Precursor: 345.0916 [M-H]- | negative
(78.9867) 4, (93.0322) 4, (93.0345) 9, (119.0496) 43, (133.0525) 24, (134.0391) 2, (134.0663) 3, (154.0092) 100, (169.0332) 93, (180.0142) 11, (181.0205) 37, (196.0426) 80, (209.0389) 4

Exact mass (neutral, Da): 346.0987
Which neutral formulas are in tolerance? C17H18N2O4S (+0.4 ppm), C12H16ClF5N4 (+1.5 ppm), C10H15FN8O3S (+4.9 ppm), C17H15FN2O5 (+6.9 ppm); 92 CHNOPSFCl formulas within 10 ppm
Elemental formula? C17H18N2O4S
Rings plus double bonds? 10
Functional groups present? sulfone, urea, benzene ring
Predicted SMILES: CS(=O)(=O)c1ccc(CNC(=O)NC2COc3ccccc32)cc1
What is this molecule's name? 3-(2,3-dihydro-1-benzofuran-3-yl)-1-[(4-methanesulfonylphenyl)methyl]urea
Instrument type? Bruker timsTOF Pro 2
Collision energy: 40 eV
CCS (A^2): 177.1
